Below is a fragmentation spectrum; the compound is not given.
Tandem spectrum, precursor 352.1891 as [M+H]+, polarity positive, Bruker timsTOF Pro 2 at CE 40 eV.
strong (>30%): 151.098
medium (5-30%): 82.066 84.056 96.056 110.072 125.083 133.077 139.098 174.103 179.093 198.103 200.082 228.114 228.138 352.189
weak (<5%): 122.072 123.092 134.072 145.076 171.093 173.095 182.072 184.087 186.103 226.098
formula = C18H21N7O
smiles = Cc1nnc2n1CC(C(=O)Nc1cn(C)nc1-c1ccccc1)N(C)C2
